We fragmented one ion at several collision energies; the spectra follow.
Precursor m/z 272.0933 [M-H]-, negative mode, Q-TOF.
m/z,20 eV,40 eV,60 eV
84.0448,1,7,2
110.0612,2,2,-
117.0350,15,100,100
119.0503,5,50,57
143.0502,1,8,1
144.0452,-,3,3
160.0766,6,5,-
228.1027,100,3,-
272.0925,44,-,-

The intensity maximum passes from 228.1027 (C14H14NO2-) at low energy to 117.0350 (C8H5O-) at high energy.
{"fragments": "228.1027 C14H14NO2-; 119.0503 C8H7O-; 117.0350 C8H5O-", "formula": "C15H15NO4", "name": "2-{[1-(1-benzofuran-2-yl)ethyl]carbamoyl}cyclopropane-1-carboxylic acid", "smiles": "C(C)(NC(=O)C1CC1C(=O)O)c1cc2ccccc2o1"}
